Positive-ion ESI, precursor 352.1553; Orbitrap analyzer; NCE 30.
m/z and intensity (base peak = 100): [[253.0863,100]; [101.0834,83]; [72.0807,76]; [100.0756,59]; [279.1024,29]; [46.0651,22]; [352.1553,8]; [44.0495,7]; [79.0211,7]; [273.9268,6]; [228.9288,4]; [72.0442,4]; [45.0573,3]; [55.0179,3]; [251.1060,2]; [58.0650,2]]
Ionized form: [M+H]+. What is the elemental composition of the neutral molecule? C21H21NO4. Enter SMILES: Cc1ccccc1-c1cc(=O)oc2cc(OC(C)C(=O)N(C)C)ccc12. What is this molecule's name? IMT1.
